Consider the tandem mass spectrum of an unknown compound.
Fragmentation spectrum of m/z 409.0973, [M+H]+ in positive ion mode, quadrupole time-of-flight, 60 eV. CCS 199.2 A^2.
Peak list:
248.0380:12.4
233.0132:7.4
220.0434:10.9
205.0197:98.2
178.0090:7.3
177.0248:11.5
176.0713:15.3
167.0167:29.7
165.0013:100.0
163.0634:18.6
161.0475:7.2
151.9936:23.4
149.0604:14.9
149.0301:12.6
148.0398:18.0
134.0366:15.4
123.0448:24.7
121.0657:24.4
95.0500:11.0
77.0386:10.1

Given [M+H]+, one obtains M = 409.0973 - 1.0073 = 408.0900 Da.
Elemental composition C20H16N4O4S (+2.0 ppm, RDBE 15), picked from 227 formulas within 10 ppm.
Working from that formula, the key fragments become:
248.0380 C12H10NO3S+, loss of C8H7N3O
220.0434 C11H10NO2S+, loss of C9H7N3O2
123.0448 C7H7O2+, loss of C13H10N4O2S
121.0657 C8H9O+, loss of C12H8N4O3S
95.0500 C6H7O+, loss of C14H10N4O3S
77.0386 C6H5+, loss of C14H12N4O4S; phenyl
Each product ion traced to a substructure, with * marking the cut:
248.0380 *C(=O)c1csc(-c2cccc(OC)c2OC)n1
220.0434 *c1csc(-c2cccc(OC)c2OC)n1
77.0386 *c1cccc(*)c1
Our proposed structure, COc1cccc(-c2nc(C(=O)Nc3cccc(-c4nnco4)c3)cs2)c1OC, matches the formula C20H16N4O4S.
